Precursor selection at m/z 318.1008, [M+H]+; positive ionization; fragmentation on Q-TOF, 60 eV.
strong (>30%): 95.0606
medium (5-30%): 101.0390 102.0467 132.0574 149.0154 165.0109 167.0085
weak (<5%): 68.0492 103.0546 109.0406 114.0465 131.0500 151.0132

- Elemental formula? C16H16ClN3O2
- Peak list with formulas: 165.0109 C9H6ClO+; 149.0154 C9H6Cl+; 102.0467 C8H6+; 101.0390 C8H5+; 95.0606 C5H7N2+
- Loss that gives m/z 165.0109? C7H11N3O
- Groups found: amide; benzene ring; pyrazole; aryl chloride
- Structure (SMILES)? c1(CN(C)C(=O)C2=Cc3cc(Cl)ccc3OC2)cnn(C)c1
